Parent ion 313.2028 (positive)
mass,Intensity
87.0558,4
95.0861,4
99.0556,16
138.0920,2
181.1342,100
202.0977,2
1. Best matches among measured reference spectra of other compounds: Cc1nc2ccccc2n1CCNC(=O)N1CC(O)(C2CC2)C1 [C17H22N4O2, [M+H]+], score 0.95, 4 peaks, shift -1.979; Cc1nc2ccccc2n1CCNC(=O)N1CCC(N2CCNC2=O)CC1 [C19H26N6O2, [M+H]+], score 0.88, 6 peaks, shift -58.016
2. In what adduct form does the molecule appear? [M+H]+
3. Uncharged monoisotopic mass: 312.1950
4. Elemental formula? C18H24N4O
5. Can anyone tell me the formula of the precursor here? C18H25N4O+
6. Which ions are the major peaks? 181.1342 C10H17N2O+, 99.0556 C4H7N2O+, 95.0861 C7H11+
7. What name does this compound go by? rac-(3aR,6aR)-N-[2-(2-methyl-1H-1,3-benzodiazol-1-yl)ethyl]-octahydrocyclopenta[b]pyrrole-1-carboxamide
8. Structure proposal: Cc1nc2ccccc2n1CCNC(=O)N1CCC2CCCC21
9. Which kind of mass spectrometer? Bruker timsTOF Pro 2
10. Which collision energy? 40 eV
11. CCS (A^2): 171.5
